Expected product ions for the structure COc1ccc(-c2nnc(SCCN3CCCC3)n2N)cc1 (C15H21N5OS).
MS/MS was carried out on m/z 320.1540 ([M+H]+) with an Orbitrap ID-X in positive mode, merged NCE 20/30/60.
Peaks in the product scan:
98.0960 [100] [C6H12N+] 56.0492 [10] [C3H6N+] 220.0903 [9] 320.1536 [8] [C15H22N5OS+] 177.0478 [6] 55.0539 [3] [C4H7+] 70.0647 [2] [C4H8N+]
